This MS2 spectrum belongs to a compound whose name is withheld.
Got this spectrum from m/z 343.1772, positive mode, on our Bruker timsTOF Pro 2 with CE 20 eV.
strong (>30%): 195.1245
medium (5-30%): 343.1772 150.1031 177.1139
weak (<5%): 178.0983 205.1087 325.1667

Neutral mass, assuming [M+H]+: 343.1772 - 1.0073 = 342.1699 Da.
Candidate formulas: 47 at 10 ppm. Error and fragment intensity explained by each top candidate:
C11H22N10OS +0.1 ppm, 100%
C15H23FN4O4 -1.2 ppm, 100%
C18H22N4O3 +2.1 ppm, 100%
C17H26O7 +6.1 ppm, 100%
Fragments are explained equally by C18H22N4O3 and C17H26O7; identified formula C18H22N4O3 (+2.1 ppm, RDBE 10).
Subformula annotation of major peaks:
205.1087 C10H13N4O+, loss of C8H10O2
195.1245 C9H15N4O+, loss of C9H8O2
178.0983 C9H12N3O+, loss of C9H11NO2
177.1139 C9H13N4+, loss of C9H10O3
150.1031 C8H12N3+, loss of C10H11NO3
Substructures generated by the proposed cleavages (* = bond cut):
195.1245 *NC1CCCN(c2ccn(C)n2)C1=O
178.0983 *C1CCCN(c2ccn(C)n2)C1=O
Assigned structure Cn1ccc(N2CCCC(NC(=O)C(O)Cc3ccccc3)C2=O)n1; molecular formula C18H22N4O3.
Note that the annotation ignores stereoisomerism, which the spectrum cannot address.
